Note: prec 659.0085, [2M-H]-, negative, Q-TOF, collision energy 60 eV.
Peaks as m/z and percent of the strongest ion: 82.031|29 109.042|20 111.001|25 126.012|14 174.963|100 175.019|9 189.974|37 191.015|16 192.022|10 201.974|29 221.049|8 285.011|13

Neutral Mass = 330.0077
Formula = C12H11ClN2O5S
Fragments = 189.974 C6H5ClNO2S-, 174.963 C6H4ClO2S-, 82.031 C4H4NO-
Rdbe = 8
Groups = carboxylic acid, sulfonamide, benzene ring, aryl chloride
Name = 3-chloro-5-{[(5-methyl-1,2-oxazol-3-yl)methyl]sulfamoyl}benzoic acid
Smiles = C(NS(=O)(=O)c1cc(Cl)cc(C(=O)O)c1)c1cc(C)on1
